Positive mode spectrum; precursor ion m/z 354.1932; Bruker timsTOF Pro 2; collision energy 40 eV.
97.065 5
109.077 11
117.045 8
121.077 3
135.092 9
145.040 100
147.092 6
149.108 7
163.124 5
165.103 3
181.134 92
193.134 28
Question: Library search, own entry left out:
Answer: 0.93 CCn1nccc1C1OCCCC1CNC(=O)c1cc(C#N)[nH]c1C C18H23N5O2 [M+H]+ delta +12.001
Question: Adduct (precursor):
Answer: [M+H]+
Question: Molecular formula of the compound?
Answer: C19H23N5O2
Question: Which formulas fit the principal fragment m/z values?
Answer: 193.134 C11H17N2O+; 181.134 C10H17N2O+; 149.108 C9H13N2+; 147.092 C9H11N2+; 145.040 C8H5N2O+; 135.092 C8H11N2+; 117.045 C7H5N2+; 109.077 C6H9N2+
Question: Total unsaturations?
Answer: 11
Question: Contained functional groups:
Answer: amide; pyridine; pyrazole
Question: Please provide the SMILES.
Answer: CCn1nccc1C1OCCCC1CNC(=O)c1cc2cccnc2[nH]1
Question: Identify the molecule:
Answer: N-{[(2R,3S)-2-(1-ethyl-1H-pyrazol-5-yl)oxan-3-yl]methyl}-1H-pyrrolo[2,3-b]pyridine-2-carboxamide
